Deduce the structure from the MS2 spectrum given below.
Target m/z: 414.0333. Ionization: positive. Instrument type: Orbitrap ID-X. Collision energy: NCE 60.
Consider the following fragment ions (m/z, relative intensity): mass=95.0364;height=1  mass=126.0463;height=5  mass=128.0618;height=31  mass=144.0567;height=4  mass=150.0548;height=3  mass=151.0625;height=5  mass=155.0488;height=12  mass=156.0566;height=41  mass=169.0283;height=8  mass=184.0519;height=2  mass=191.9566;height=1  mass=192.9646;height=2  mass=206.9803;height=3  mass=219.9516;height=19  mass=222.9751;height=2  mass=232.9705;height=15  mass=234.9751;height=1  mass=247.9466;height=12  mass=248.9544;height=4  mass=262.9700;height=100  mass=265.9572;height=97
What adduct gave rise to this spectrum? [M+H]+. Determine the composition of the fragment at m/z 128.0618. C10H8+. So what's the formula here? C20H16BrNO4. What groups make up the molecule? amide; methoxy; benzene ring; aryl bromide. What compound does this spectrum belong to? 4-bromo-N-(2,3-dihydro-1,4-benzodioxin-6-yl)-3-methoxynaphthalene-2-carboxamide. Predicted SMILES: COc1c(C(=O)Nc2ccc3c(c2)OCCO3)cc2ccccc2c1Br.
